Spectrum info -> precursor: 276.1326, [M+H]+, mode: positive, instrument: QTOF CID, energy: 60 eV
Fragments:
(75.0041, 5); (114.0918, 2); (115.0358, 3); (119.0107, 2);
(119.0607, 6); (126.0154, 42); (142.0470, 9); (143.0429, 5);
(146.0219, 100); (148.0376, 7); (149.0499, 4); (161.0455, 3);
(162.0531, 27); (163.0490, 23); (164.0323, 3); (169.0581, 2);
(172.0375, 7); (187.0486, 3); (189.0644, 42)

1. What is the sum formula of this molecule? C12H16F3N3O
2. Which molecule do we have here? N-[2-(morpholin-4-yl)ethyl]-5-(trifluoromethyl)pyridin-2-amine
3. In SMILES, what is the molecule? FC(F)(F)c1ccc(NCCN2CCOCC2)nc1
